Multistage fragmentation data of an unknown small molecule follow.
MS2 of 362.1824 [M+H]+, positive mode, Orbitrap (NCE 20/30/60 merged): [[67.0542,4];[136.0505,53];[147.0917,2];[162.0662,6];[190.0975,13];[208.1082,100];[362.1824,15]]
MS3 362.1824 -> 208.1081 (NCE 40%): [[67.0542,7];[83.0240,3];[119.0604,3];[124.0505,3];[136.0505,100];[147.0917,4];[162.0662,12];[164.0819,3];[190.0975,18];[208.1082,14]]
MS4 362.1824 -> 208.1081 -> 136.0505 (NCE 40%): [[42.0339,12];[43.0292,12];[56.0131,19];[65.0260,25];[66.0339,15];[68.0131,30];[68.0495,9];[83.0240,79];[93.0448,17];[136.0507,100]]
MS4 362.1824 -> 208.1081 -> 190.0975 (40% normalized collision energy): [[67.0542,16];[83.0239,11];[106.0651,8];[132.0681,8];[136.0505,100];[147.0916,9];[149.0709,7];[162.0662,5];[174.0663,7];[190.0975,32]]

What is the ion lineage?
C17H24N5O4+ -(C7H10N2O2)-> C10H14N3O2+ -(C4H8O)-> C6H6N3O+
C17H24N5O4+ -(C7H10N2O2)-> C10H14N3O2+ -(H2O)-> C10H12N3O+
formula: C17H23N5O4
smiles: CC(C)c1cc(NC(=O)C(=O)Nc2cc(C3CCCOC3)nn2C)no1
